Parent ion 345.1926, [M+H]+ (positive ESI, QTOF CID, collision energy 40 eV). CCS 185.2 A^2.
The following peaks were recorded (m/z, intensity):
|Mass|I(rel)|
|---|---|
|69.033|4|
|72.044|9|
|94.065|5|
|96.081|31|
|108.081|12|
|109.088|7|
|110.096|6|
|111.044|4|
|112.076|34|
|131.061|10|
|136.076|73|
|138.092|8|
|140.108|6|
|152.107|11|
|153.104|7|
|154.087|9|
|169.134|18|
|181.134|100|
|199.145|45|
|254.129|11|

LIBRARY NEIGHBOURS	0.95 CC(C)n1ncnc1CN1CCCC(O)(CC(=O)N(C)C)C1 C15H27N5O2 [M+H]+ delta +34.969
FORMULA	C18H24N4O3
FRAGMENTS	199.145 C10H19N2O2+; 181.134 C10H17N2O+; 136.076 C8H10NO+; 112.076 C6H10NO+; 96.081 C6H10N+
SMILES	CN(C)C(=O)CC1(O)CCCN(Cc2nc(-c3ccccc3)no2)C1
